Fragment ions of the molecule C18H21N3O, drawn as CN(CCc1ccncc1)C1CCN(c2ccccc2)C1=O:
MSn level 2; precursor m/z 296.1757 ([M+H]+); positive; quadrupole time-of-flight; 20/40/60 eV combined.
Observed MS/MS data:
<productMz>70.065 72.081 77.039 104.050 106.066 117.058 132.045 132.082 160.076 175.124 191.118 203.118</productMz>
<rel_int>5 18 8 11 19 5 4 8 14 16 4 100</rel_int>
Ion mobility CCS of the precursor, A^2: 166.0
